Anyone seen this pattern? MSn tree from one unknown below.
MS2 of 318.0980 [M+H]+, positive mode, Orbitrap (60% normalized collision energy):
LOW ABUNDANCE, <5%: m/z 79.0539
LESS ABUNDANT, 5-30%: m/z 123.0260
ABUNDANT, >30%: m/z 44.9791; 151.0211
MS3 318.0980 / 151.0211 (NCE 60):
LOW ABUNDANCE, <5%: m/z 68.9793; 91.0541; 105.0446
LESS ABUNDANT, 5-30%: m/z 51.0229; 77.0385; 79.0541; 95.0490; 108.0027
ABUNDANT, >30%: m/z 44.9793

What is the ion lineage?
C17H20NOS2+, minus C9H13NS gives C8H7OS+
1. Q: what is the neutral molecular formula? C17H19NOS2
2. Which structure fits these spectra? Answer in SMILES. CSc1ccccc1C(=O)N1CCC(c2cccs2)CC1
